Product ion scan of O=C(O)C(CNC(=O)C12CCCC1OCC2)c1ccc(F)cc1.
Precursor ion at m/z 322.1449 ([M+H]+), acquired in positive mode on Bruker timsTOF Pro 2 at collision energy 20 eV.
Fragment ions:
83.0861;0.169 [C6H11+] 93.0701;0.051 [C7H9+] 95.0855;0.038 [C7H11+] 111.0810;0.769 [C7H11O+] 121.0652;0.046 [C8H9O+] 138.0715;0.067 [C8H9FN+] 139.0759;1.000 [C8H11O2+] 166.0666;0.148 [C9H9FNO+] 167.0500;0.059 [C9H8FO2+] 168.1025;0.182 [C9H14NO2+] 184.0775;0.248 [C9H11FNO2+] 276.1401;0.316 [C16H19FNO2+] 304.1350;0.565 [C17H19FNO3+] 322.1454;0.398 [C17H21FNO4+]
